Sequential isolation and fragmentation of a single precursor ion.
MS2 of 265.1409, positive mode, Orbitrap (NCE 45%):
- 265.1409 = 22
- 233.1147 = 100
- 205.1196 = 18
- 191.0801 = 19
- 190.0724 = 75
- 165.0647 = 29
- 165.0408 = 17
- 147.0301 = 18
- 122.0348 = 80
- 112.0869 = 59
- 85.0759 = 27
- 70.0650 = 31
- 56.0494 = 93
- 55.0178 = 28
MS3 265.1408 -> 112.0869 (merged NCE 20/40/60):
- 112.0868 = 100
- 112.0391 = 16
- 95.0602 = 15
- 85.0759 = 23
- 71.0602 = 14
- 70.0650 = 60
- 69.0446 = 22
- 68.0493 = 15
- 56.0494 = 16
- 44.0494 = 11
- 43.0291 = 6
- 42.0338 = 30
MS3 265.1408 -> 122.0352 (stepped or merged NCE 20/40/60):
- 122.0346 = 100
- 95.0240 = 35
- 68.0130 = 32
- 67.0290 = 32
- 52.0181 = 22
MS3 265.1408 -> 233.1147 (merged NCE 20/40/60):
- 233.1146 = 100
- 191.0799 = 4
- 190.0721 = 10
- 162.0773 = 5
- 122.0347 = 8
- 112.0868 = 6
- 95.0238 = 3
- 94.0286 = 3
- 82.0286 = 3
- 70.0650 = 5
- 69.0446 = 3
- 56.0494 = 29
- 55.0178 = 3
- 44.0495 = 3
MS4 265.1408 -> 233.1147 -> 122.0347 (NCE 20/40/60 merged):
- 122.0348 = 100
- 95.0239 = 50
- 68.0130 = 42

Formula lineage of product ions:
C11H17N6O2+ -(CH4O)-> C10H13N6O+
Q: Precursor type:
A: [M+H]+
Q: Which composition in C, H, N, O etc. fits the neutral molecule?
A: C11H16N6O2
Q: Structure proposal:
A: [nH]1c(N2CCNCC2)nc2nc(COC)cc(=O)n12
